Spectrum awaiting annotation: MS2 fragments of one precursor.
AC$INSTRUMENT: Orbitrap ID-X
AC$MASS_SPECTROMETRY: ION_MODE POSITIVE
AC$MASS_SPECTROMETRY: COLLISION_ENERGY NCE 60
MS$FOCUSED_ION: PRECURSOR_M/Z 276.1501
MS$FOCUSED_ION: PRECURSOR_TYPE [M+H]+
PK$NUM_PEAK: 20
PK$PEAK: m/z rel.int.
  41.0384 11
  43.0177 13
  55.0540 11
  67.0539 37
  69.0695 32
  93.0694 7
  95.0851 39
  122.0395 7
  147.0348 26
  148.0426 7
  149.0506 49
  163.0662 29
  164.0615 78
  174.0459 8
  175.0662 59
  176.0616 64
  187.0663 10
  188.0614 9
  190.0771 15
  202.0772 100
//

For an [M+H]+ ion, the uncharged species has mass 276.1501 - 1.0073 = 275.1428 Da.
Mass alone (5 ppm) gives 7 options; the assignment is C15H18FN3O, error -2.1 ppm, RDBE 8.
Explaining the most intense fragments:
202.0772 C11H9FN3+, loss of C4H10O
176.0616 C9H7FN3+, loss of C6H12O
175.0662 C10H8FN2+, loss of C5H11NO
164.0615 C8H7FN3+, loss of C7H12O
149.0506 C8H6FN2+, loss of C7H13NO
147.0348 C8H4FN2+, loss of C7H15NO
95.0851 C7H11+, loss of C8H8FN3O
69.0695 C5H9+, loss of C10H10FN3O
67.0539 C5H7+, loss of C10H12FN3O
Putative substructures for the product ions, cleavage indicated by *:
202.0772 *CC(*)CNc1ncnc2ccc(F)cc12
176.0616 *CNc1ncnc2ccc(F)cc12
164.0615 *Nc1ncnc2ccc(F)cc12
149.0506 *c1ncnc2ccc(F)cc12
Structure: CC1(C)CCC(CNc2ncnc3ccc(F)cc23)O1 (C15H18FN3O).
